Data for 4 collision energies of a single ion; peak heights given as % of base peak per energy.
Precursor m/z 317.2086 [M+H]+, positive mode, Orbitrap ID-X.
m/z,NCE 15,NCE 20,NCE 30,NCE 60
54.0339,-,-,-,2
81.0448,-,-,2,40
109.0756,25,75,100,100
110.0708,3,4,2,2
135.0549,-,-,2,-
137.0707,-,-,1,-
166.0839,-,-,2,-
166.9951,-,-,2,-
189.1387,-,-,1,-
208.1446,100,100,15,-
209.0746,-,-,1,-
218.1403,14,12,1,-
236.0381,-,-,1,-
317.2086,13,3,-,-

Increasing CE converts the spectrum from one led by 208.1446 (C11H18N3O+) to one led by 109.0756 (C6H9N2+).
fragments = 208.1446 C11H18N3O+; 109.0756 C6H9N2+; 81.0448 C4H5N2+
formula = C16H24N6O
smiles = C1C(OC)CC(c2nnc3n2CCC3)N1Cc1cnn(CC)c1
